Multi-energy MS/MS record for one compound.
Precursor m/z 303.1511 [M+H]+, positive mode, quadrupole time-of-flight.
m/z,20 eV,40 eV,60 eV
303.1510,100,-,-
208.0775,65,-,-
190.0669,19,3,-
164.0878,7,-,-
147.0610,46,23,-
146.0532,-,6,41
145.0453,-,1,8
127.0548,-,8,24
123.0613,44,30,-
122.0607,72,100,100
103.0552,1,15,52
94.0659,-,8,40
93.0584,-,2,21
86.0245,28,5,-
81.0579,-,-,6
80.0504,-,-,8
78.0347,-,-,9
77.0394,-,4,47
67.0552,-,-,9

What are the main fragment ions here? 208.0775 C11H11FNO2+, 190.0669 C11H9FNO+, 147.0610 C10H8F+, 146.0532 C10H7F+, 123.0613 C8H8F+, 86.0245 C3H4NO2+. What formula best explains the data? C17H19FN2O2. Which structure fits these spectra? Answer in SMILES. Cc1ccn(C)c1C(=O)N1CC(O)CC1c1cccc(F)c1.
